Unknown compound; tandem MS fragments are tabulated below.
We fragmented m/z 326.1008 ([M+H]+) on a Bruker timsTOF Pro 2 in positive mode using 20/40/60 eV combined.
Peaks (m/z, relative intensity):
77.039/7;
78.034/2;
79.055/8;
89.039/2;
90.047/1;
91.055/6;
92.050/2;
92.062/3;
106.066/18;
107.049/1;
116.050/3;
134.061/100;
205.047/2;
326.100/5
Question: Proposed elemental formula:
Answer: C16H14F3NO3
Question: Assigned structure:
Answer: NC(=O)c1cccc(COc2ccccc2OCC(F)(F)F)c1
